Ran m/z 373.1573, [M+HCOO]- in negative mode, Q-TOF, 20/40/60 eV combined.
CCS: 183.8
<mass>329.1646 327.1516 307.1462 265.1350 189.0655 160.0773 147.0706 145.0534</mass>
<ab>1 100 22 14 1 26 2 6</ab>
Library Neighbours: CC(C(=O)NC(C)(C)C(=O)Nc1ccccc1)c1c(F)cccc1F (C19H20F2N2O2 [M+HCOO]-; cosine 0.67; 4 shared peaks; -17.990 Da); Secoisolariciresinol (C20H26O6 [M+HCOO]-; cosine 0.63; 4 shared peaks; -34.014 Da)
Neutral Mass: 328.1587
Candidate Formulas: C12H21FN8S (-0.9 ppm), C13H29ClN2O3S (+1.1 ppm), C19H21FN2O2 (+1.2 ppm), C13H27Cl2FN4 (-1.8 ppm), C14H24N4O3S (+6.7 ppm); 41 CHNOPSFCl formulas within 10 ppm
Formula: C19H21FN2O2
Fragments: 327.1516 C19H20FN2O2-; 265.1350 C17H17N2O-; 160.0773 C10H10NO-; 145.0534 C9H7NO-
Smiles: CC(=O)Nc1cccc(CNC(=O)C(C)(C)c2ccccc2F)c1
Name: N-[(3-acetamidophenyl)methyl]-2-(2-fluorophenyl)-2-methylpropanamide
